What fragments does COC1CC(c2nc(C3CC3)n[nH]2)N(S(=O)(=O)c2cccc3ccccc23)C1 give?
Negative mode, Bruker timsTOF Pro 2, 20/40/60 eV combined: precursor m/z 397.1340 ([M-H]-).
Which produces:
**MEDIUM (5-30%)** 351.115,305.147,304.153,191.019,191.015,147.079,142.067,134.074,127.054
**LARGE (>30%)** 397.135 [C20H21N4O3S-],365.106 [C19H17N4O2S-]
Ion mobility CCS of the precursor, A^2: 195.5
